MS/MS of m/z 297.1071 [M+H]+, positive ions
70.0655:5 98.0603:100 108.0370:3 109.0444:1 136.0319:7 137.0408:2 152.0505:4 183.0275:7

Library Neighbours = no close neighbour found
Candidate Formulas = C14H17FN2O2S (+1.2 ppm), C13H22ClFO2S (-5.0 ppm), C14H12N6O2 (-7.9 ppm), C7H17F4N4O2P (-9.1 ppm); 40 CHNOPSFCl formulas within 10 ppm
Formula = C14H17FN2O2S
Precursor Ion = C14H18FN2O2S+
Rdbe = 7
Smiles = CSCc1cc(C(=O)NC2CC(=O)N(C)C2)ccc1F
Instrument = Bruker timsTOF Pro 2
Collision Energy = 40 eV
Ccs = 174.8
